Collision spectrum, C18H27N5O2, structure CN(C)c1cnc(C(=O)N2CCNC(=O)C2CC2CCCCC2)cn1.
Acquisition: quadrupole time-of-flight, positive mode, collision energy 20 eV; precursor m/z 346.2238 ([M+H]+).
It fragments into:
150.0668 [100%] / 318.2297 [63%] / 193.1092 [22%] / 346.2247 [17%] / 122.0717 [4%] / 95.0611 [3%]
Collision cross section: 187.1
